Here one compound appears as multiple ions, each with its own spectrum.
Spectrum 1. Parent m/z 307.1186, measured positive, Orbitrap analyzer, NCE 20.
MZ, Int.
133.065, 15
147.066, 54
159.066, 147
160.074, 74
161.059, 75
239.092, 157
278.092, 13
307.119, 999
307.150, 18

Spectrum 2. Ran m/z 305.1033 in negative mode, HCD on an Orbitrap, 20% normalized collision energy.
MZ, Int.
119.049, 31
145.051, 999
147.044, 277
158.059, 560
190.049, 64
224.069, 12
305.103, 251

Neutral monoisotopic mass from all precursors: 306.1113 from 307.1186 as [M+H]+, 306.1106 from 305.1033 as [M-H]-.
- Top-ranked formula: C17H14N4O2
- Which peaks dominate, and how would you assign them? from the [M+H]+ precursor, 239.092 C13H11N4O+, 161.059 C10H9O2+, 160.074 C8H8N4+, 159.066 C8H7N4+, 147.066 C7H7N4+
- Structural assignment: c1coc(C(CNc2ncnc3cnccc23)c2ccco2)c1
- Chemical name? N-[2,2-Bis(furan-2-yl)ethyl]pyrido[3,4-d]pyrimidin-4-amine
